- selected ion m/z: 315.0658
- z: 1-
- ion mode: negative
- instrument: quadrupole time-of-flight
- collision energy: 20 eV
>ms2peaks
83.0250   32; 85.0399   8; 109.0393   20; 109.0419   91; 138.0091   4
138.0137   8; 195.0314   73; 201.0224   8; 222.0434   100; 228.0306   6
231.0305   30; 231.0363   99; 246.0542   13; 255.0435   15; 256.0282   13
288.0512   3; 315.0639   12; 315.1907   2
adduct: [M-H]-
formula: C15H13ClN4O2
smiles: c1c[nH]c(C(=O)NC(c2ccc(Cl)cc2)c2noc(C)n2)c1
